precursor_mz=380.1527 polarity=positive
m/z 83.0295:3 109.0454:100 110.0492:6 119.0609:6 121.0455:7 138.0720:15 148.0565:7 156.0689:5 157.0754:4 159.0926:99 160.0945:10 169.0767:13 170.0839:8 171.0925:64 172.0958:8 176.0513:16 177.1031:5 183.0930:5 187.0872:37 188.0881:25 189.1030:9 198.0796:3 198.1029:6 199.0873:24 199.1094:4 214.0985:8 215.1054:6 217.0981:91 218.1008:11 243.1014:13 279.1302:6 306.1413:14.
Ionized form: [M+H]+
Calculate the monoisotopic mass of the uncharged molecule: 379.1445
Give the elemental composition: C20H18FN5O2
Top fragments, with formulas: 157.0754 C10H9N2+, 119.0609 C7H7N2+, 109.0454 C7H6F+
What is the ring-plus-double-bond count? 14
What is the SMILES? O=C(Nc1ccccc1N1CCCC1=O)c1cn(Cc2cccc(F)c2)nn1
Instrument: Bruker timsTOF Pro 2
Which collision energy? 40 eV
Collision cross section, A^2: 188.6
